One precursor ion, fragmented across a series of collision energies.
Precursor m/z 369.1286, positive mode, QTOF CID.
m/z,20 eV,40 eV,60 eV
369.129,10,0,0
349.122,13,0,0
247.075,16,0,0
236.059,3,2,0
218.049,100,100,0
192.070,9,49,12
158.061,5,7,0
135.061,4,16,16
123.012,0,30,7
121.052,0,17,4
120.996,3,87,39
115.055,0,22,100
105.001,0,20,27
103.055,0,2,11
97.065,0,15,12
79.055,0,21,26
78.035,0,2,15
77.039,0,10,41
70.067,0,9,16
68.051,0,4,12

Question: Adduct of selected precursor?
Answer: [M+H]+
Question: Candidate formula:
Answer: C17H21FN2O4S
Question: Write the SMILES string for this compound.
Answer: COC1CS(=O)(=O)C2CN(C(=O)NC3CC3(F)c3ccccc3)CC12
